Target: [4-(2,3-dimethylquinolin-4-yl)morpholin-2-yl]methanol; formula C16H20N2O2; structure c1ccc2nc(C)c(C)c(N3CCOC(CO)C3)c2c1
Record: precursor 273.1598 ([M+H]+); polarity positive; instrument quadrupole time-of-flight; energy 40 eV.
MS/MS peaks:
> m/z:143.074; intensity:24; annotation:C10H9N+
> m/z:157.089; intensity:7; annotation:C11H11N+
> m/z:158.097; intensity:59; annotation:C11H12N+
> m/z:171.105; intensity:8
> m/z:172.103; intensity:16
> m/z:183.093; intensity:30; annotation:C12H11N2+
> m/z:184.100; intensity:8; annotation:C12H12N2+
> m/z:185.108; intensity:43; annotation:C12H13N2+
> m/z:197.108; intensity:8; annotation:C13H13N2+
> m/z:199.124; intensity:31; annotation:C13H15N2+
> m/z:213.103; intensity:5; annotation:C13H13N2O+
> m/z:273.161; intensity:100; annotation:C16H21N2O2+
